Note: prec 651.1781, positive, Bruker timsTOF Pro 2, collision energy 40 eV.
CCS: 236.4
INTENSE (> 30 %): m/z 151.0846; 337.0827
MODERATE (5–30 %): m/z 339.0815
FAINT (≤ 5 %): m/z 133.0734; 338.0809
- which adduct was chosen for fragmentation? [2M+Na]+
- So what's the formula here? C13H18N2O5S
- Which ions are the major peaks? 151.0846 C6H12N2NaO+
- What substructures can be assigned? lactam, phenol, methoxy, sulfonamide, benzene ring
- Enter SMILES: Oc1cccc(OC)c1S(=O)(=O)NCCN1CCCC1=O
